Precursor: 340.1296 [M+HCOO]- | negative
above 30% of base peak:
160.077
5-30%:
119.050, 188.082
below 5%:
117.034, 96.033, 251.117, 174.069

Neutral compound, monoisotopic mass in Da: 295.1321. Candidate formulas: C17H17N3O2 (-2.3 ppm), C13H13N9 (+6.8 ppm), C15H22NO3P (-7.9 ppm), C16H22ClNO2 (-8.5 ppm); 22 CHNOPSFCl formulas within 10 ppm. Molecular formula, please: C17H17N3O2. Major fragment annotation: 160.077 C10H10NO-, 119.050 C8H7O-, 117.034 C8H5O-. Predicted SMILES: CC(NC(=O)NCc1cccnc1)c1cc2ccccc2o1. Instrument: Bruker timsTOF Pro 2. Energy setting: 40 eV. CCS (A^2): 254.8.
